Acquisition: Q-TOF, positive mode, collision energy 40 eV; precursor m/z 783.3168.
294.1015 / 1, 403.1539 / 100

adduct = [2M+Na]+
formula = C21H21FN4O2
fragments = 403.1539 C21H21FN4NaO2+
smiles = Cc1cccnc1OC1CCN(C(=O)c2ccn(-c3ccccc3F)n2)CC1
